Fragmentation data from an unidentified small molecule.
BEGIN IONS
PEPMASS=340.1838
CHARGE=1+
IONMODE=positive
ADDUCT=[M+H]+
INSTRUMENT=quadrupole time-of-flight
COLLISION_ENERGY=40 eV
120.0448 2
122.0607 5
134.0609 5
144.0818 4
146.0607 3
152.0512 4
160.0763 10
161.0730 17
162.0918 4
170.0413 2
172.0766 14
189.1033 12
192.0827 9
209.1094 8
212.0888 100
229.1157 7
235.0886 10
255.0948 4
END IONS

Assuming [M+H]+, what neutral mass results? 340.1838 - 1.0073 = 339.1765 Da.
Neutral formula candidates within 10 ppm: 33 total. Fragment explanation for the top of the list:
C10H23F2N9S 0.0 ppm, 97%
C17H23F2N3O2 +2.0 ppm, 100%
C17H26FN3OS -4.5 ppm, 98%
C12H24ClF2N7 +4.6 ppm, 97%
Formula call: C17H23F2N3O2 | +2.0 ppm | RDBE 7
Interpreting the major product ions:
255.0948 C12H13F2N2O2+, loss of C5H11N
235.0886 C12H12FN2O2+, loss of C5H12FN
229.1157 C11H15F2N2O+, loss of C6H9NO
212.0888 C11H12F2NO+, loss of C6H12N2O
162.0918 C10H12NO+, loss of C7H12F2N2O
Solution: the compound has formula C17H23F2N3O2 and SMILES CC1(NC(=O)NC2CCN(c3ccccc3OC(F)F)C2)CCC1.
